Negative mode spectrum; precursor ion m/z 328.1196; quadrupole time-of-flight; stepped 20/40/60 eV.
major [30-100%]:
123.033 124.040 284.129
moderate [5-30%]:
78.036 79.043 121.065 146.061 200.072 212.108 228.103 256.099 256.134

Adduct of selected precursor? [M-H]-
Possible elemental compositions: C9H21F2N7S2 (+0.3 ppm), C18H19NO5 (+1.7 ppm), C12H20N5O4P (+4.8 ppm); 48 CHNOPSFCl formulas within 10 ppm
Assigned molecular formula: C18H19NO5
Can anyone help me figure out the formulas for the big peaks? 284.129 C17H18NO3-, 256.134 C16H18NO2-, 256.099 C15H14NO3-, 228.103 C14H14NO2-, 124.040 C6H6NO2-, 123.033 C6H5NO2-, 79.043 C5H5N-, 78.036 C5H4N-
Substructures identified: carboxylic acid; amide; benzene ring; furan
Output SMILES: Cc1cc(C(=O)NC2CCOc3c2ccc(C)c3C)oc1C(=O)O
